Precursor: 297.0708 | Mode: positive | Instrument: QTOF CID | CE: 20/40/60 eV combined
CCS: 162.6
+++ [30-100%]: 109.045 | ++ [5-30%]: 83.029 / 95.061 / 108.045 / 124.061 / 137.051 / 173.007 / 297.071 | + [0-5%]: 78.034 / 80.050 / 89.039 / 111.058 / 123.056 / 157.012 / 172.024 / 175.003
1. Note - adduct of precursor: [M+H]+
2. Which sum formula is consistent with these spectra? C13H13FN2O3S
3. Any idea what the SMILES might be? Cc1ccc(S(=O)(=O)Nc2nocc2C2CC2)cc1F
